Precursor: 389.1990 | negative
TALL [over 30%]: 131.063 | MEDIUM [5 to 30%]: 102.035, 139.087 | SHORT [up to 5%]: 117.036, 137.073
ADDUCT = [M-H]-
NEUTRAL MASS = 390.2056
FORMULA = C23H26N4O2
FRAGMENTS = 139.087 C7H11N2O-, 131.063 C8H7N2-, 102.035 C7H4N-
RDBE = 13
SMILES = CC(NC(=O)C1CCCN1C(=O)Cc1ccccc1)c1nc2ccccc2n1C
INSTRUMENT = Bruker timsTOF Pro 2
COLLISION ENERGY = 60 eV
CCS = 196.9
